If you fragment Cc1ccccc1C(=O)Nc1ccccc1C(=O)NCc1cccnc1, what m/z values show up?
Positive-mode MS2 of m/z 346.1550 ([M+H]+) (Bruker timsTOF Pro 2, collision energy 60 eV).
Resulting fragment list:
{"moz": [80.0501, 91.0549, 109.0767, 119.0497, 146.0240],
 "I": [2, 100, 5, 38, 3]}
CCS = 174.3
